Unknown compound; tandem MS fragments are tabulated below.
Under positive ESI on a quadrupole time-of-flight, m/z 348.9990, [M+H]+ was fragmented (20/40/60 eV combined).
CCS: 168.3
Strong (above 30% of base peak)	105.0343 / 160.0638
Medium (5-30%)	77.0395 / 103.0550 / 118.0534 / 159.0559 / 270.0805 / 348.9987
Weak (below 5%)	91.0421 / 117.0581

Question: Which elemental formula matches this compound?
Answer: C15H10BrFN2O2
Question: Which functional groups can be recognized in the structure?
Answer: benzene ring, aryl fluoride, aryl bromide
Question: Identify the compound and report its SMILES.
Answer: c1(Br)cc(F)ccc1OCc1nnc(-c2ccccc2)o1
